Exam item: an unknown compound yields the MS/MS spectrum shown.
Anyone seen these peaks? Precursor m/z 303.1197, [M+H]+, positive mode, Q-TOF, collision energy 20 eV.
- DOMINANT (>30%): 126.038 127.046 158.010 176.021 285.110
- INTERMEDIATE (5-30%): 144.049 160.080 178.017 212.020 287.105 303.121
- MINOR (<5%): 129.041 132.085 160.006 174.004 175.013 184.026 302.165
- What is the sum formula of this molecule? C13H22N2O2S2
- Connectivity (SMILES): O=C(NCC(C)C)C(C)S(=O)Cc1csc(CC)n1
